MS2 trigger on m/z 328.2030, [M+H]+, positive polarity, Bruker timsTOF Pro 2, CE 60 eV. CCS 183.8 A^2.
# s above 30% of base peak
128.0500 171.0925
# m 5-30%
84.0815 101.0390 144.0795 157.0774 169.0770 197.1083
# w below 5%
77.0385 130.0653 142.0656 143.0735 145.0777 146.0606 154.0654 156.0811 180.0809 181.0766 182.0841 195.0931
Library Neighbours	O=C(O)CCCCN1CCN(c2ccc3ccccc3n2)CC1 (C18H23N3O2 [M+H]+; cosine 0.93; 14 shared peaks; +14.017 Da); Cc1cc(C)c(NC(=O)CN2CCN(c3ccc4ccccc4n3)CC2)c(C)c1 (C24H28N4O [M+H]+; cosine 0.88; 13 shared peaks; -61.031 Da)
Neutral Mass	327.1947
Candidate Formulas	C12H25N9S (+1.1 ppm), C19H25N3O2 (+3.2 ppm), C16H29ClF3N (+5.1 ppm), C11H29N5O4S (+5.2 ppm); 27 CHNOPSFCl formulas within 10 ppm
Formula	C19H25N3O2
Precursor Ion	C19H26N3O2+
Smiles	n1c(N2CCN(C(CC)C(=O)OCC)CC2)ccc2ccccc12
